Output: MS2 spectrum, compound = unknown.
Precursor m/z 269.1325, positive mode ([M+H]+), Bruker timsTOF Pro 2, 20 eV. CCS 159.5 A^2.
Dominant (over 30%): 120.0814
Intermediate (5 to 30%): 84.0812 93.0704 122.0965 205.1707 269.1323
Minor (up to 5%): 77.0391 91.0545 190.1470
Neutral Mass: 268.1245
Precursor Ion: C13H21N2O2S+
Fragments: 122.0965 C8H12N+; 120.0814 C8H10N+; 93.0704 C7H9+; 84.0812 C5H10N+
Diagnostic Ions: 84.0812 = tetrahydropyridinium (piperidine type)
Formula: C13H20N2O2S
Rdbe: 5
Groups: aniline nitrogen; sulfonamide; benzene ring; piperidine
Smiles: Cc1cc(C)cc(NS(=O)(=O)N2CCCCC2)c1
